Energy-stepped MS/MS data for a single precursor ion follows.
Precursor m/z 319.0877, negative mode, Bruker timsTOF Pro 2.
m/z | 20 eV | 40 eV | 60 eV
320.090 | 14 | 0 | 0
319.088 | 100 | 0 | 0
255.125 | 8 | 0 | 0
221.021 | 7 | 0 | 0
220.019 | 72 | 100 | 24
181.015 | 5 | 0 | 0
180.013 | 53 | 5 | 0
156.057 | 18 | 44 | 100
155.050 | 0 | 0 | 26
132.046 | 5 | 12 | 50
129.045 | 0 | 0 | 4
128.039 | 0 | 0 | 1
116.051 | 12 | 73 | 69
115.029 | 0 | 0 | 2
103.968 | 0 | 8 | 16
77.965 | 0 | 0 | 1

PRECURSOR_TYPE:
[M-H]-
Assigned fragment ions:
220.019 C9H6N3O2S-; 180.013 C8H6NO2S-; 116.051 C8H6N-
Which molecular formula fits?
C14H16N4O3S
Resolved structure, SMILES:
Cc1cccc(S(=O)(=O)Nc2nnc(CC(C)C)o2)c1C#N
